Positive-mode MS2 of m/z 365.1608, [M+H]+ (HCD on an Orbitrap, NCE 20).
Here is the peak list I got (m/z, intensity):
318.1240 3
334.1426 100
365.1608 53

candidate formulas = C20H20N4O3 (0.0 ppm), C19H28Cl2F2 (-0.2 ppm), C14H25ClF4N2O2 (-1.5 ppm), C16H29Cl2F3O (-3.4 ppm), C17H27ClF2N2S (-4.5 ppm); 40 CHNOPSFCl formulas within 5 ppm
formula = C20H20N4O3
name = N-methoxy-4-[5-[4-(N-methoxycarbamimidoyl)phenyl]furan-2-yl]benzenecarboximidamide
smiles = CON=C(N)c1ccc(-c2ccc(-c3ccc(C(N)=NOC)cc3)o2)cc1
